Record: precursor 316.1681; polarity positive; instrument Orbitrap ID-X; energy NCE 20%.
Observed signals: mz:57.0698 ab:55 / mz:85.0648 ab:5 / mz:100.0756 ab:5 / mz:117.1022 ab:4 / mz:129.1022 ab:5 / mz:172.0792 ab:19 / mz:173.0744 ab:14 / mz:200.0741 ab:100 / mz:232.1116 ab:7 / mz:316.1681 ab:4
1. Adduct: [M+H]+
2. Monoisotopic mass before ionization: 315.1617
3. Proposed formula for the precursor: C14H26N3O3S+
4. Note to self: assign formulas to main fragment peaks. 232.1116 C9H18N3O2S+, 200.0741 C9H14NO2S+, 173.0744 C7H13N2OS+, 172.0792 C8H14NOS+, 129.1022 C6H13N2O+, 100.0756 C5H10NO+, 85.0648 C5H9O+, 57.0698 C4H9+
5. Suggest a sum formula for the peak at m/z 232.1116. C9H18N3O2S+
6. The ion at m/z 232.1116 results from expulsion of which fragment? C5H8O
7. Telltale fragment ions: 57.0698 = butyl cation
8. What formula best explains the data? C14H25N3O3S
9. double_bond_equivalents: 4
10. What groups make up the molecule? amide; thioether
11. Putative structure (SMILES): CC(=O)NCCCNC(=O)C1CSCN1C(=O)C(C)(C)C
